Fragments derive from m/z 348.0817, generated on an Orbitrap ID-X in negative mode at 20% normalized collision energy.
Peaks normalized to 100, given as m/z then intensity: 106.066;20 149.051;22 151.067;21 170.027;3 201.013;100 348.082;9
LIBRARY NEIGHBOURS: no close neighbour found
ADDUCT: [M-H]-
CANDIDATE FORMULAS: C12H20F4NO2PS (+0.4 ppm), C16H16FN3O3S (-1.9 ppm), C10H15F4N3O6 (-2.1 ppm), C8H18ClF2N7O2S (-2.7 ppm), C16H14ClF2N5 (-4.6 ppm); 51 CHNOPSFCl formulas within 5 ppm
FORMULA: C16H16FN3O3S
SMILES: c1cccc(NC(=O)CN2c3cc(F)ccc3N(C)S2(=O)=O)c1C
